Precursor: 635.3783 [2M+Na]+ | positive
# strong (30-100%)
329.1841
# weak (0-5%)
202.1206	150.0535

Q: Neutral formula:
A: C17H26N2O3
Q: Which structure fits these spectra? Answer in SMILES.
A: O=C(NCC1CCCO1)N(Cc1ccoc1)C1CCCCC1
Q: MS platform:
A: Bruker timsTOF Pro 2
Q: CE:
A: stepped 20/40/60 eV
Q: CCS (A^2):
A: 249.3
